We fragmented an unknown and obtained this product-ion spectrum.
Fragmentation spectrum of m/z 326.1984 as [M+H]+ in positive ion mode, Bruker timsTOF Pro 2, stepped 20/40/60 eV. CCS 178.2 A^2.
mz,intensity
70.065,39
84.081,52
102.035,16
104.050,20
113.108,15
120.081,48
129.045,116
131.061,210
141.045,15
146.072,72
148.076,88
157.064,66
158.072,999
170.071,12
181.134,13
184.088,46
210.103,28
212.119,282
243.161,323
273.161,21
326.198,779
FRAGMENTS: 243.161 C14H19N4+, 212.119 C13H14N3+, 158.072 C9H8N3+, 131.061 C8H7N2+, 129.045 C8H5N2+
FORMULA: C18H23N5O
GROUPS: aniline nitrogen; urea; benzene ring; piperidine; pyrimidine
SMILES: C=CCNC(=O)N(C)C1CCN(c2ncnc3ccccc23)CC1
